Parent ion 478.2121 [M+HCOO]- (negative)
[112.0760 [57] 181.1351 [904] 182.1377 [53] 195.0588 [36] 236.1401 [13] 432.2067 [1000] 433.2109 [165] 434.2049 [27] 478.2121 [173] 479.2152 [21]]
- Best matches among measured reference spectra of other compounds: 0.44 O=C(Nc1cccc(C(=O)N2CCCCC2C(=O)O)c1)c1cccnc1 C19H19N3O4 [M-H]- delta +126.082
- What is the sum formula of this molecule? C23H32ClN3O3
- Structure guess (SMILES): O=C(NCC1CC1)C1CCCN(C(=O)NCC2(c3cccc(Cl)c3)CCOCC2)C1
- MS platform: Bruker timsTOF Pro 2
- Energy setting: stepped 20/40/60 eV
- CCS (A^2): 212.4
